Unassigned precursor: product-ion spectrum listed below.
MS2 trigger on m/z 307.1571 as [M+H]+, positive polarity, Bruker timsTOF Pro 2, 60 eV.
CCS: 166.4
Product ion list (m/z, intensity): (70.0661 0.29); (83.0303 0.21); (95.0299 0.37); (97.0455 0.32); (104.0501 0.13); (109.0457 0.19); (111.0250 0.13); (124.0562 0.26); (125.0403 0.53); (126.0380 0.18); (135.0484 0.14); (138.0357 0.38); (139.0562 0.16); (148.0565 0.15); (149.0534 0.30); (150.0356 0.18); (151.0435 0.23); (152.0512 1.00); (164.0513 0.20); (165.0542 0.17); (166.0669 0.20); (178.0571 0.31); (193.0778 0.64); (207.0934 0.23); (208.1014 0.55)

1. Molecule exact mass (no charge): 306.1492
2. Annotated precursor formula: C15H20FN4O2+
3. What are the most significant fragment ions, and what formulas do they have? 208.1014 C11H13FN2O+; 193.0778 C10H10FN2O+; 152.0512 C8H7FNO+; 138.0357 C7H5FNO+; 125.0403 C7H6FO+; 97.0455 C6H6F+; 95.0299 C6H4F+; 70.0661 C4H8N+
4. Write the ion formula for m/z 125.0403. C7H6FO+
5. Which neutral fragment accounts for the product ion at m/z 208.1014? C4H7N2O
6. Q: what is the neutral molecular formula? C15H19FN4O2
7. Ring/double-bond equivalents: 8
8. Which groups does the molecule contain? methoxy, tertiary amine, aniline nitrogen, benzene ring, piperazine, aryl fluoride
9. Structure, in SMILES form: COc1cc(F)ccc1N1CCN(Cc2nnc(C)o2)CC1
10. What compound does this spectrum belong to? 1-(4-fluoro-2-methoxyphenyl)-4-[(5-methyl-1,3,4-oxadiazol-2-yl)methyl]piperazine
